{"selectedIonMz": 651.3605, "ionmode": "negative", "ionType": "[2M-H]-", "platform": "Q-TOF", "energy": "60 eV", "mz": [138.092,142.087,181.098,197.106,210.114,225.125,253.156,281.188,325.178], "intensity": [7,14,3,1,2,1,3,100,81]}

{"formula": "C16H26N2O5", "fragments": "325.178 C16H25N2O5-, 281.188 C15H25N2O3-, 142.087 C7H12NO2-", "smiles": "CC(C)C(C(=O)O)N1CCC(NC(=O)C2(C)CCOCC2)C1=O"}
